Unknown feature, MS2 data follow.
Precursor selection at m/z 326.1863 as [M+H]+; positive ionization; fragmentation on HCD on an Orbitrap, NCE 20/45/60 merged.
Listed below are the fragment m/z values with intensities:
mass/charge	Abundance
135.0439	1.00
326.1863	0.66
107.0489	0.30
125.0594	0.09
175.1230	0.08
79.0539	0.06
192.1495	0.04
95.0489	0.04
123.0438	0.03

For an [M+H]+ ion, the uncharged species has mass 326.1863 - 1.0073 = 325.1790 Da.
Filtering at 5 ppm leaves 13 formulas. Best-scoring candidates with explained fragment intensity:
C19H23N3O2 0.0 ppm, 100%
C14H24ClN7 +2.6 ppm, 79%
C16H24FN3O3 -3.5 ppm, 100%
Tied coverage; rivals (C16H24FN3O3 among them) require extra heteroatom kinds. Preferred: C19H23N3O2, 0.0 ppm, RDBE 10.
MS2 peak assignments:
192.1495 C11H18N3+, loss of C8H6O2
175.1230 C11H15N2+, loss of C8H9NO2
135.0439 C8H7O2+, loss of C11H17N3
123.0438 C7H7O2+, loss of C12H17N3
107.0489 C7H7O+, loss of C12H17N3O
95.0489 C6H7O+, loss of C13H17N3O
79.0539 C6H7+, loss of C13H17N3O2
Conclusion: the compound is Cc1ccc(O)cc1C(=O)N1CCCC2c3ncn(C)c3CCC21, formula C19H23N3O2.
